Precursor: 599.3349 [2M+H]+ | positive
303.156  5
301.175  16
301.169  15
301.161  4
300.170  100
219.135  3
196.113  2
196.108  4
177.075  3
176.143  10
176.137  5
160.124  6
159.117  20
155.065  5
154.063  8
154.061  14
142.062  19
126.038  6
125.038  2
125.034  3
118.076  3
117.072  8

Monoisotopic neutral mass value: 299.1634. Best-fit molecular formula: C17H21N3O2. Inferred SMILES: [nH]1c(C)c(C(=O)N2CC(C)(C)CC2c2ccccc2)[nH]c1=O. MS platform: Bruker timsTOF Pro 2. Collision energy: 40 eV. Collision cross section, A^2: 247.8.
